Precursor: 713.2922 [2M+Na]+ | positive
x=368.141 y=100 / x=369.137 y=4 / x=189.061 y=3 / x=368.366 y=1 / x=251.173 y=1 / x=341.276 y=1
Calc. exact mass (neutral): 345.1511. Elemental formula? C18H23N3O2S. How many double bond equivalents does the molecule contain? 9. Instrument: Bruker timsTOF Pro 2. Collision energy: stepped 20/40/60 eV. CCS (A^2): 256.9.
